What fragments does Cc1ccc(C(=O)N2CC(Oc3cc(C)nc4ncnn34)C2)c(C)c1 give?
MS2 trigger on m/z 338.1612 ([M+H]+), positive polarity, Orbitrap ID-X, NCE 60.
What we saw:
above 30% of base peak:
133.0644 [C9H9O+]
5-30%:
105.0695 [C8H9+] / 123.0801
below 5%:
79.0539
